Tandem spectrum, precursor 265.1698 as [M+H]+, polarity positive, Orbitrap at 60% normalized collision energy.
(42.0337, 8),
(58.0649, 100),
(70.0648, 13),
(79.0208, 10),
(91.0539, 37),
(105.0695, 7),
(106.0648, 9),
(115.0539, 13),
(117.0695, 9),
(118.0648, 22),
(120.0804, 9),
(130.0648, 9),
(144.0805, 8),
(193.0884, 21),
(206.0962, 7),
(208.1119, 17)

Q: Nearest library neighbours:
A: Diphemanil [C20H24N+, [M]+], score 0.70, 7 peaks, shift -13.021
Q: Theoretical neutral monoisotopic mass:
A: 264.1626
Q: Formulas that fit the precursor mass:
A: C18H20N2 (-0.5 ppm), C8H18F2N8 (+1.0 ppm), C10H24N4O2S (+2.0 ppm), C15H21FN2O (-4.8 ppm)
Q: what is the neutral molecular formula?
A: C18H20N2
Q: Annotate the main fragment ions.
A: 118.0648 C8H8N+; 91.0539 C7H7+; 58.0649 C3H8N+
Q: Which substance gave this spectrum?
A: mianserin
Q: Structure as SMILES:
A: CN1CCN2c3ccccc3Cc3ccccc3C2C1
